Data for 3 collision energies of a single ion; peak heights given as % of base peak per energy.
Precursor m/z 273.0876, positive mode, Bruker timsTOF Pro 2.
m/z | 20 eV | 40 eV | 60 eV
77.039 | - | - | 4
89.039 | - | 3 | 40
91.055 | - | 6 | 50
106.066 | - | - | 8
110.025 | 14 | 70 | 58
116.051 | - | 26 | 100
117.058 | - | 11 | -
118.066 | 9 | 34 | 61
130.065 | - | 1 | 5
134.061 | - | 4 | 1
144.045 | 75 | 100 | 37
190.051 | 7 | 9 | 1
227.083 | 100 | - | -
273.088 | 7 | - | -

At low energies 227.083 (C13H11N2O2+) dominates the spectrum; 116.051 (C8H6N+) does so at high energies.
Question: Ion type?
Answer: [M+H]+
Question: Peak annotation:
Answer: 227.083 C13H11N2O2+; 144.045 C9H6NO+; 118.066 C8H8N+; 117.058 C8H7N+; 116.051 C8H6N+; 110.025 C5H4NO2+; 91.055 C7H7+; 89.039 C7H5+
Question: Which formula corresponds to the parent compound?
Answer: C14H12N2O4
Question: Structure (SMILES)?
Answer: Cc1cc(C(=O)N2CC(C(=O)O)c3ccccc32)no1
